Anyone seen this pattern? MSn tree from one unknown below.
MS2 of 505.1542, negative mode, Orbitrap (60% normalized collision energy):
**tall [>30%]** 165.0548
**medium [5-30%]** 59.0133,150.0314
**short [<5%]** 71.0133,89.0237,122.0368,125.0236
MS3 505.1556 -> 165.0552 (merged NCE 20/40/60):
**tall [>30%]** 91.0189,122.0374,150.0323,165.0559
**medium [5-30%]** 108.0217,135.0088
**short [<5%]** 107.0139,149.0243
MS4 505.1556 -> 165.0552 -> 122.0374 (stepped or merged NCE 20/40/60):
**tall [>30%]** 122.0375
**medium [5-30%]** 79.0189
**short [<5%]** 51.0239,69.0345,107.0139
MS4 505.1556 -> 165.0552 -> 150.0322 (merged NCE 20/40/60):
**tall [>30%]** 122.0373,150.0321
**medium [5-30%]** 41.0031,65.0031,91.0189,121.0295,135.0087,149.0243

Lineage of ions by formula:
C21H29O14- -(C12H20O11)-> C9H9O3- -(C2H3O)-> C7H6O2-
C21H29O14- -(C12H20O11)-> C9H9O3- -(CH3)-> C8H6O3-
Question: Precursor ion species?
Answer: [M+HCOO]-
Question: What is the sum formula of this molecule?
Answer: C20H28O12
Question: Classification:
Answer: Organic oxygen compounds > Organooxygen compounds
Question: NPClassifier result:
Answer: Polyketides > Phloroglucinols > Acyl phloroglucinols
Question: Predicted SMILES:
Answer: COc1ccc(C(C)=O)c(OC2OC(COC3OCC(O)(CO)C3O)C(O)C(O)C2O)c1
Question: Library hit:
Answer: Apiopaeonoside
